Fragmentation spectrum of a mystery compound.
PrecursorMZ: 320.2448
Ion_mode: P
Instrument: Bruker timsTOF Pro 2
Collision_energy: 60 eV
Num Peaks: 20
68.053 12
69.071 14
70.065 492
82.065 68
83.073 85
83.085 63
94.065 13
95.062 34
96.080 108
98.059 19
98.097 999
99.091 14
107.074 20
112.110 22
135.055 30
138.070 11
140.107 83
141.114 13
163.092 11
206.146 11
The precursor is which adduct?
[M+H]+
Determine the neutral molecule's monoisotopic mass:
319.2372
Which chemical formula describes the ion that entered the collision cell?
C17H30N5O+
What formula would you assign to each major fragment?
98.097 C6H12N+, 96.080 C6H10N+, 70.065 C4H8N+
Ion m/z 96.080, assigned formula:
C6H10N+
The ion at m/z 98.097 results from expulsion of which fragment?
C11H18N4O
Proposed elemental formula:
C17H29N5O
Determine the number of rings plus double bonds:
6
What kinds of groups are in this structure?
amide, tertiary amine, piperidine, pyrazole
Structure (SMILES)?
CC1CC(C(=O)Nc2ccn(C3CCN(C)CC3)n2)CCN1C
